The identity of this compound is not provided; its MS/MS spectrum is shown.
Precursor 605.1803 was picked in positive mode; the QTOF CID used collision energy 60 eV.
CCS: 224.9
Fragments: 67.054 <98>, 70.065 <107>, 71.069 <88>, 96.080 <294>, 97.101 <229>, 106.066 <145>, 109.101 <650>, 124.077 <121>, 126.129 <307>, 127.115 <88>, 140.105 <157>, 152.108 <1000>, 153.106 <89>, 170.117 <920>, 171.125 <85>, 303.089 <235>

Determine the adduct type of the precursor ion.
[2M+H]+
What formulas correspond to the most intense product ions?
170.117 C9H16NO2+, 152.108 C9H14NO+, 126.129 C8H16N+, 124.077 C7H10NO+, 109.101 C8H13+, 106.066 C7H8N+, 97.101 C7H13+, 96.080 C6H10N+
m/z 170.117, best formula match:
C9H16NO2+
Formula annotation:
C13H19ClN2O2S
Detected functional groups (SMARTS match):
alcohol, urea, thiophene, aryl chloride
2D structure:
O=C(Nc1ccsc1Cl)N1CCCC(CCO)CC1
Structure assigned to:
N-(2-chlorothiophen-3-yl)-4-(2-hydroxyethyl)azepane-1-carboxamide
